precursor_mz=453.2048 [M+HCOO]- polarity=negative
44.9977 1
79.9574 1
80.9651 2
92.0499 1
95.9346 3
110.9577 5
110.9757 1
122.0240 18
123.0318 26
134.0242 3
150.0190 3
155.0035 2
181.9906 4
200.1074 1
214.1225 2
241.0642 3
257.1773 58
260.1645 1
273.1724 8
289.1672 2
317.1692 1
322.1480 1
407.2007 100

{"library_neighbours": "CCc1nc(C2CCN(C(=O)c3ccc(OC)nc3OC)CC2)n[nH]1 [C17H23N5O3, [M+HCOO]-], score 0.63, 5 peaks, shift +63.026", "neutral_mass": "408.2083", "candidate_formulas": "C14H29FN8O3S (-0.3 ppm), C19H31F3N2O2S (+1.9 ppm), C11H27F3N8O5 (+2.3 ppm), C14H27ClF2N10 (-2.6 ppm), C21H32N2O4S (-4.1 ppm); 45 CHNOPSFCl formulas within 5 ppm", "formula": "C21H32N2O4S", "groups": "amide; sulfonamide; benzene ring; morpholine", "smiles": "CCCCC1CCC(C(=O)Nc2ccc(S(=O)(=O)N3CCOCC3)cc2)CC1", "instrument": "Orbitrap ID-X, MSn scans merged into one pseudo-MS2", "collision_energy": "merged NCE 15/20/40/60"}
